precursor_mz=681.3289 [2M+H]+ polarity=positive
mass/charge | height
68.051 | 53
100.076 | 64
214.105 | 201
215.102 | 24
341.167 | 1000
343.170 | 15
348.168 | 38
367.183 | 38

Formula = C17H22F2N2O3
Precursor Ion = C34H45F4N4O6+
Smiles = COC1CNC(C(=O)N2CCC(Oc3ccc(F)cc3F)CC2)C1
Instrument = Bruker timsTOF Pro 2
Collision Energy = stepped 20/40/60 eV
Ccs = 253.1
